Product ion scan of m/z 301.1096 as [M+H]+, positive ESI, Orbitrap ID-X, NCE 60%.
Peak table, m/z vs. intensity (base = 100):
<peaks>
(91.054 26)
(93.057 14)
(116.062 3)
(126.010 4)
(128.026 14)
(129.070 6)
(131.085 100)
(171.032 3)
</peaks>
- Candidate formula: C17H17ClN2O
- Informative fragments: 91.054 = benzyl/tropylium
- SMILES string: O=C(Nc1ccc(Cl)cc1)NC1CCCc2ccccc21
